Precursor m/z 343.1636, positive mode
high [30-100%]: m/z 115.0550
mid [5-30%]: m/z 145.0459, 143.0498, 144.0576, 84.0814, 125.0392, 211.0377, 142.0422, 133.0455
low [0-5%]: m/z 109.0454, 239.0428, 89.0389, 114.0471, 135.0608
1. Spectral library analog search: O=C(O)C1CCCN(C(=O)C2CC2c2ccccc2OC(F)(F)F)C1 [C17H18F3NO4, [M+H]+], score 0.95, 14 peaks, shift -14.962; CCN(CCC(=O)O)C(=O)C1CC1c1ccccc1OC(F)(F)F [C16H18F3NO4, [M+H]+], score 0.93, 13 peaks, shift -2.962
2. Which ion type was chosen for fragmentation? [M+H]+
3. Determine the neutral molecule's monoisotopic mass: 342.1555
4. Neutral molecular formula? C17H21F3N2O2
5. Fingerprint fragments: 84.0814 = tetrahydropyridinium (piperidine type)
6. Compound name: N-methyl-N-(piperidin-4-yl)-2-[2-(trifluoromethoxy)phenyl]cyclopropane-1-carboxamide
7. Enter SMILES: CN(C(=O)C1CC1c1ccccc1OC(F)(F)F)C1CCNCC1
8. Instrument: Bruker timsTOF Pro 2
9. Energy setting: 60 eV
10. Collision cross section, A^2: 174.4
